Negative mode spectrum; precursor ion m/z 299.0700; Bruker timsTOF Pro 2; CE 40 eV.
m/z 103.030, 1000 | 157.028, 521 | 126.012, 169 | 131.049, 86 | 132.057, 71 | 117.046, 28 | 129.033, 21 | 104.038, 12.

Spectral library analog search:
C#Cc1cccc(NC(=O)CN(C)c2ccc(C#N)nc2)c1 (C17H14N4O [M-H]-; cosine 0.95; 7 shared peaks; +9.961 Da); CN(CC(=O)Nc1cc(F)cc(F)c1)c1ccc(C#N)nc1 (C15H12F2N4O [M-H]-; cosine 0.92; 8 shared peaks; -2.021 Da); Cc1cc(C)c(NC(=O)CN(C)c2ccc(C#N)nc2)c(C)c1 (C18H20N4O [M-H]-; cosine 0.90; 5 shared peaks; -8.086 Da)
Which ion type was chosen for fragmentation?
[M-H]-
Formula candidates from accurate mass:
C15H13ClN4O (-1.7 ppm), C8H9F5N6O (+4.9 ppm), C11H14FN4O3P (-4.9 ppm), C14H18Cl2N2O (-7.8 ppm), C11H8F4N6 (+8.7 ppm); 56 CHNOPSFCl formulas within 10 ppm
Which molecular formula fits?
C15H13ClN4O
Looking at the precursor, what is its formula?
C15H12ClN4O-
Seeing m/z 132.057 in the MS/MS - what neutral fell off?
C8H6ClNO
Give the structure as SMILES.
c1nc(C#N)ccc1N(C)CC(=O)Nc1cccc(Cl)c1
